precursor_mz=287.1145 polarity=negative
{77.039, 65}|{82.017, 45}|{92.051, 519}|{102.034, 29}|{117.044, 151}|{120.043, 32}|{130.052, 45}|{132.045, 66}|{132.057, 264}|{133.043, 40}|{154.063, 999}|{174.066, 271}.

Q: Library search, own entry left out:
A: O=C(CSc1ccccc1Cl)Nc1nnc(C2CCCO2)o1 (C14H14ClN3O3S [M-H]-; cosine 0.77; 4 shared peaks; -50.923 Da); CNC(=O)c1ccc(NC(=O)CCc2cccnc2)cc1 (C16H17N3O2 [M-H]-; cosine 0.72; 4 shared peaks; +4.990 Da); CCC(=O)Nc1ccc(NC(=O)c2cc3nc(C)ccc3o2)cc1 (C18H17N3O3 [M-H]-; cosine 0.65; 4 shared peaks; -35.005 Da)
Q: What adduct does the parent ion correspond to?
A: [M-H]-
Q: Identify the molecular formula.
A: C14H16N4O3
Q: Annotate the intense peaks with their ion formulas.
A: 174.066 C9H8N3O-; 154.063 C6H8N3O2-; 133.043 C7H5N2O-; 132.057 C7H6N3-; 132.045 C8H6NO-; 92.051 C6H6N-; 82.017 C3H2N2O-; 77.039 C6H5-
Q: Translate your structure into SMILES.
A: O=C(Cc1noc(C2CNCCO2)n1)Nc1ccccc1
Q: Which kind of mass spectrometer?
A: Bruker timsTOF Pro 2
Q: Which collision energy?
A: 60 eV
Q: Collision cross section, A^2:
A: 169.8
